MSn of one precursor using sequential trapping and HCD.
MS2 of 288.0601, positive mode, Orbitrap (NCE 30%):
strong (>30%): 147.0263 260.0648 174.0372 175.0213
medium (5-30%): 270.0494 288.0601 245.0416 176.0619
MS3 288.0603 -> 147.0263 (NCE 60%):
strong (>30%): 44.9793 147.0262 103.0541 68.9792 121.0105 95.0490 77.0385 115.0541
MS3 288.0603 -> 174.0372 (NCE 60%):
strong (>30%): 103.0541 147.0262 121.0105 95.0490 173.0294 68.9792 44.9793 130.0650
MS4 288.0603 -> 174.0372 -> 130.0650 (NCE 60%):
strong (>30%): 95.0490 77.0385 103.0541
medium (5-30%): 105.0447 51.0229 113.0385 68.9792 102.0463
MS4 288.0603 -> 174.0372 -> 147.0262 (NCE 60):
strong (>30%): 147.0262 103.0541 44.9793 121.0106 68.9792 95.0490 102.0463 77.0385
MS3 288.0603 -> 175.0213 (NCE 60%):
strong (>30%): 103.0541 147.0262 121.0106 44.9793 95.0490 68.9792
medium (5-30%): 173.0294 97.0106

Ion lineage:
C14H11FN3OS+ -(C5H4FN3O)-> C9H7S+
C14H11FN3OS+ -(C4H3FN2O)-> C10H8NS+ -(CS)-> C9H8N+
C14H11FN3OS+ -(C4H3FN2O)-> C10H8NS+ -(CHN)-> C9H7S+
C14H11FN3OS+ -(C4H4FN3)-> C10H7OS+
Adduct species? [M+H-H2O]+. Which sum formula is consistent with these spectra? C14H12FN3O2S. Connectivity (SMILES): OC(CNc1ncc(F)cn1)(c1ccoc1)c1cccs1. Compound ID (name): 2-[(5-fluoropyrimidin-2-yl)amino]-1-(furan-3-yl)-1-(thiophen-2-yl)ethan-1-ol.
